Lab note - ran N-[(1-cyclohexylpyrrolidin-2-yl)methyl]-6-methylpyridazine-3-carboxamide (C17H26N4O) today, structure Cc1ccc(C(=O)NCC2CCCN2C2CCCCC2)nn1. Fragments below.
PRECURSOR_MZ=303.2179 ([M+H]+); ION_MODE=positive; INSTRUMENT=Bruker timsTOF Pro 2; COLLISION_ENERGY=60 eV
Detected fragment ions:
70.0663 10
82.0662 6
83.0868 7
84.0818 100
93.0459 30
95.0612 37
107.0615 5
110.0611 7
121.0407 49
127.0871 10
135.0561 17
138.0672 20
150.0670 8
152.1443 7
203.1294 12
204.1139 14
Collision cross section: 175.8
